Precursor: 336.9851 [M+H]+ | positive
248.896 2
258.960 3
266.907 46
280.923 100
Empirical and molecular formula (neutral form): C10H13BrN2O4S
Write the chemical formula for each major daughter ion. 280.923 C6H6BrN2O4S+; 266.907 C5H4BrN2O4S+
Can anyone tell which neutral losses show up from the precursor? C4H8 (butene) to 280.923
Which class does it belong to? Azoles / Thiazoles
2D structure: COC(=O)c1nc(NC(=O)OC(C)(C)C)sc1Br
MS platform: Orbitrap ID-X
Energy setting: NCE 15
